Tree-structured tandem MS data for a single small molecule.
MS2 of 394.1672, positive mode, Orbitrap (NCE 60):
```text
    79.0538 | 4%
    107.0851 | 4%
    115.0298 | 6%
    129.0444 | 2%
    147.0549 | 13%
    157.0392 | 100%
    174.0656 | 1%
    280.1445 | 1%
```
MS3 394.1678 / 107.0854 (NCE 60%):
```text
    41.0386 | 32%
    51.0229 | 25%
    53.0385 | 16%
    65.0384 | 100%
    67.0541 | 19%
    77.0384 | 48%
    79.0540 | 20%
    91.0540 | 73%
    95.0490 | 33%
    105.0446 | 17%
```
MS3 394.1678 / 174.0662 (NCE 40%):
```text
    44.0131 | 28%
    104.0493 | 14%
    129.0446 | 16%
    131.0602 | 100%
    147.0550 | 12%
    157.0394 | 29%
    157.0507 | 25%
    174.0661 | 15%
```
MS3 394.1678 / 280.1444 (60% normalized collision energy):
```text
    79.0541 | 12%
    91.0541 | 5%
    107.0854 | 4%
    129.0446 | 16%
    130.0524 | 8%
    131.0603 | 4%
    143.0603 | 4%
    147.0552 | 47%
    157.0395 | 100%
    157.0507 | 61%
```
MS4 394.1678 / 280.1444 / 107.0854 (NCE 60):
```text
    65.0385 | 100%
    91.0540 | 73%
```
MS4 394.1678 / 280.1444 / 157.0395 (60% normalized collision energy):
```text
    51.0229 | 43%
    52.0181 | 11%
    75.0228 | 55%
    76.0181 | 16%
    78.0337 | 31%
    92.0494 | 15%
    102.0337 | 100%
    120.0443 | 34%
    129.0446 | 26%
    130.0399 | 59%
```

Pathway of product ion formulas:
C21H21FN5O2+, minus C13H10FN5O2 gives C8H11+
C21H21FN5O2+, minus C12H13FN2O gives C9H8N3O+
C21H21FN5O2+, minus C4H3FN2O gives C17H18N3O+, minus C9H7N3O gives C8H11+
C21H21FN5O2+, minus C4H3FN2O gives C17H18N3O+, minus C8H13N gives C9H5N2O+
adduct: [M+H]+
formula: C21H20FN5O2
smiles: c1nc(OCC23CCCC2CN(C(=O)c2ccc4nccnc4c2)C3)ncc1F
